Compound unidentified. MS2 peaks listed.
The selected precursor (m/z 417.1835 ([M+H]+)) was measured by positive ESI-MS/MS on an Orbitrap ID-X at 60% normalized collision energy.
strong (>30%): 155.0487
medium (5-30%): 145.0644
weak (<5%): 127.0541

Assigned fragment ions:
155.0487 C11H7O+
MolecularFormula:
C23H21FN6O
What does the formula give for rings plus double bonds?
16
Top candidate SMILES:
O=C(c1cccc2ccccc12)N1CCN(Cc2nnnn2-c2cccc(F)c2)CC1
